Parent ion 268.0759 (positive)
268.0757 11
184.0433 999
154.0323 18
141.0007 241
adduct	[M+H]+
neutral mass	267.0678
formula	C11H13N3O3S
name	3-({methyl[(3-methyl-1,2,4-oxadiazol-5-yl)methyl]amino}methyl)thiophene-2-carboxylic acid
smiles	Cc1noc(CN(C)Cc2ccsc2C(=O)O)n1
instrument	Bruker timsTOF Pro 2
collision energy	20 eV
ccs	156.2
